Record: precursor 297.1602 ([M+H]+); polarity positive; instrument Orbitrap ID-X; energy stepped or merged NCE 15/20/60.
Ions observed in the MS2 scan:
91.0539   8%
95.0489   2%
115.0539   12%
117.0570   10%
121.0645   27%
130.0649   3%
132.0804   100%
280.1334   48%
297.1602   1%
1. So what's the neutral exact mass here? 296.1525
2. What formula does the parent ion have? C18H21N2O2+
3. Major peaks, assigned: 280.1334 C18H18NO2+, 132.0804 C9H10N+, 121.0645 C8H9O+, 117.0570 C8H7N+, 115.0539 C9H7+
4. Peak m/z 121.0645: C8H9O+
5. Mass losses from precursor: H3N (ammonia) to 280.1334
6. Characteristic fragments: 91.0539 = benzyl/tropylium
7. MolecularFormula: C18H20N2O2
8. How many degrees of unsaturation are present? 10
9. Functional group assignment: amide, methoxy, primary amine, benzene ring
10. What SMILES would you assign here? COc1cccc(CC(=O)NC2Cc3ccccc3C2N)c1
